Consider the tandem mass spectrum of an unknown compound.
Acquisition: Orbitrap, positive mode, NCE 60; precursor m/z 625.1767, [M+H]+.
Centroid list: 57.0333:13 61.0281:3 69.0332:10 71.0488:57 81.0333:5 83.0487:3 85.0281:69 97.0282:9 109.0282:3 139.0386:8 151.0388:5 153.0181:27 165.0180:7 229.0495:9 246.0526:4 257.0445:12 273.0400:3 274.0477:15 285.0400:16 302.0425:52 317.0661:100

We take [M+H]+, so the intact neutral weighs 625.1767 - 1.0073 = 624.1694 Da.
Formula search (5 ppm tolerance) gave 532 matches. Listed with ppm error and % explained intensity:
C35H30Cl2N4O3 -0.1 ppm, 100%
C30H26F6N2O6 -0.1 ppm, 100%
C23H29N8O11P +0.1 ppm, 100%
C28H32O16 +0.6 ppm, 100%
Fragment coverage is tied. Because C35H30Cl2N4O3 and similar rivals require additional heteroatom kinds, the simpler C28H32O16 is chosen (+0.6 ppm; RDBE 13).
Fragment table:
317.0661 C16H13O7+, loss of C12H20O9
302.0425 C15H10O7+, loss of C13H23O9
285.0400 C15H9O6+, loss of C13H24O10
274.0477 C14H10O6+, loss of C14H23O10
153.0181 C7H5O4+, loss of C21H28O12; flavonoid A-ring RDA ion (1,3A+)
85.0281 C4H5O2+, loss of C24H28O14
71.0488 C4H7O+, loss of C24H26O15
Predicted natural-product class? Shikimates and Phenylpropanoids; Flavonoids
The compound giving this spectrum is Narcissoside, C28H32O16, SMILES COc1cc(-c2oc3cc(O)cc(O)c3c(=O)c2OC2OC(COC3OC(C)C(O)C(O)C3O)C(O)C(O)C2O)ccc1O.
